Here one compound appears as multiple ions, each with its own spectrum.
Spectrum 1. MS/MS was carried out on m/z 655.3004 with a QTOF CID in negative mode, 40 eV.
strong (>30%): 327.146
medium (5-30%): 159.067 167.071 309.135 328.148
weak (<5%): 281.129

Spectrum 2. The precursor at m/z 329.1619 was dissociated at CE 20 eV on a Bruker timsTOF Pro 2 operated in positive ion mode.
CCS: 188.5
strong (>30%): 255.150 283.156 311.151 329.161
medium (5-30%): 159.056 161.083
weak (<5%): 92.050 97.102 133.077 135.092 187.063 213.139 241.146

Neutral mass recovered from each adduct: 328.1538 from 655.3004 as [2M-H]-, 328.1546 from 329.1619 as [M+H]+.
Formula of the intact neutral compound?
C17H20N4O3
Fragmentation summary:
from the [M+H]+ precursor, 311.151 C17H19N4O2+; 283.156 C16H19N4O+; 161.083 C8H9N4+; 97.102 C7H13+
Propose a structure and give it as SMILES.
O=C(CC1(C(=O)O)CCCCC1)Nc1cccc(-n2ccnn2)c1
